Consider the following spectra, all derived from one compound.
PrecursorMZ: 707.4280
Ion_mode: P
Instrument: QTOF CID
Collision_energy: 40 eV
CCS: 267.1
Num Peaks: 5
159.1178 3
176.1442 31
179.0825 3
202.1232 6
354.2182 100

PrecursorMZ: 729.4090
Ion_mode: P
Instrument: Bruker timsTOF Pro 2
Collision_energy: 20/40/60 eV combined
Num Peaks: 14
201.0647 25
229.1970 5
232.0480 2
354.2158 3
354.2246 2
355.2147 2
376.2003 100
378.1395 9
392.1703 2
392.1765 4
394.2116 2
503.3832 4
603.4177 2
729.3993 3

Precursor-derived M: 353.2104 from 707.4280 as [2M+H]+, 353.2099 from 729.4090 as [2M+Na]+.
formula: C21H27N3O2
fragments: from the [2M+Na]+ precursor, 376.2003 C21H27N3NaO2+; 201.0647 C11H9N2O2+
smiles: C1C(c2ccccc2)C(C)N(C(=O)c2[nH]c(C)c(C(N)=O)c2CC)C1C
